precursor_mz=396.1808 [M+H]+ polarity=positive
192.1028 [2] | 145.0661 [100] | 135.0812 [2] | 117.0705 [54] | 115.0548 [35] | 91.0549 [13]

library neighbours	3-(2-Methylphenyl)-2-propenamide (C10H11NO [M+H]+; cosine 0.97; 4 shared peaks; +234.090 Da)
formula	C23H25NO5
fragments	145.0661 C10H9O+, 117.0705 C9H9+, 115.0548 C9H7+, 91.0549 C7H7+
smiles	COc1cc2c(cc1OC)C(CC(=O)O)N(C(=O)c1ccc3c(c1)CCC3)CC2
instrument	Bruker timsTOF Pro 2
collision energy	60 eV
ccs	202.1
